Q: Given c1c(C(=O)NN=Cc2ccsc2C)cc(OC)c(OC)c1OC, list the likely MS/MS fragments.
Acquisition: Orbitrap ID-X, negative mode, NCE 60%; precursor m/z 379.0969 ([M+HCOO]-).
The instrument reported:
peak_mz 41.998; h 71
peak_mz 44.998; h 52
peak_mz 102.034; h 44
peak_mz 137.024; h 93
peak_mz 152.047; h 57
peak_mz 153.018; h 100
peak_mz 178.050; h 60
peak_mz 180.042; h 52
